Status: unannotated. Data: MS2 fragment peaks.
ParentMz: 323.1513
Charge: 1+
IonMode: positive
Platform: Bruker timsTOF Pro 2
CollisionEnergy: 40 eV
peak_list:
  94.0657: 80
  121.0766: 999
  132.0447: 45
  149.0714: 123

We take [M+H]+, so the intact neutral weighs 323.1513 - 1.0073 = 322.1440 Da.
At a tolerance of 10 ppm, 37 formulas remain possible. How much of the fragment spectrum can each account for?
C11H18N10S +1.1 ppm, 100%
C18H18N4O2 +3.3 ppm, 100%
C13H19ClN8 +5.9 ppm, 100%
Same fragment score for C18H18N4O2 and C11H18N10S; reported formula C18H18N4O2 (error +3.3 ppm, RDBE 12).
Key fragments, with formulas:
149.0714 C8H9N2O+, loss of C10H10N2O
132.0447 C8H6NO+, loss of C10H13N3O
121.0766 C7H9N2+, loss of C11H10N2O2
94.0657 C6H8N+, loss of C12H11N3O2
Portions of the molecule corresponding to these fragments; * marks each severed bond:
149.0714 *C(=O)C1CCCc2cn[nH]c21
132.0447 *C(*)Oc1ccc(C#N)cc1
121.0766 *C1CCCc2cn[nH]c21
Output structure C1(C(=O)N2CC(Oc3ccc(C#N)cc3)C2)CCCc2cn[nH]c21, formula C18H18N4O2.
